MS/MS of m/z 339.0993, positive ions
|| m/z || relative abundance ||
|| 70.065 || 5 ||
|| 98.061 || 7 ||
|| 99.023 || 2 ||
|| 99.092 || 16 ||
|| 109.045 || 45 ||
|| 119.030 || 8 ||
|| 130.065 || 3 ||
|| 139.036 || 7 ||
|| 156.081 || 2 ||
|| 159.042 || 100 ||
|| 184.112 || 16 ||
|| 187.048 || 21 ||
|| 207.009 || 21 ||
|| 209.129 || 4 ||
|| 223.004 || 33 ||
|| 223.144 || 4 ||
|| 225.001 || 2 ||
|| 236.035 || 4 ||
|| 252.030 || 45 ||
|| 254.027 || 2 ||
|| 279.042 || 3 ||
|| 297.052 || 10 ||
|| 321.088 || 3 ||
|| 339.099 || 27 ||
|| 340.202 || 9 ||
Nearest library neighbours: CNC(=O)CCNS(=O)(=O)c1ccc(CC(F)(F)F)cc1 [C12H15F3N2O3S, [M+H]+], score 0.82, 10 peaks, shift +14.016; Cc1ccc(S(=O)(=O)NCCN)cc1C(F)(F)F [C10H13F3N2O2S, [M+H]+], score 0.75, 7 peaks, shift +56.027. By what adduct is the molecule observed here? [M+H]+. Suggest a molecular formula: C13H17F3N2O3S. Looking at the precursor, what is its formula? C13H18F3N2O3S+. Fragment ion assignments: 252.030 C9H9F3NO2S+; 223.004 C8H6F3O2S+; 159.042 C8H6F3+. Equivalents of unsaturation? 5. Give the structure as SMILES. Cc1ccc(S(=O)(=O)NCC(=O)NC(C)C)cc1C(F)(F)F. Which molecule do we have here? 2-[4-methyl-3-(trifluoromethyl)benzenesulfonamido]-N-(propan-2-yl)acetamide. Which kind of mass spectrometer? Bruker timsTOF Pro 2. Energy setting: stepped 20/40/60 eV. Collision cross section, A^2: 177.3.
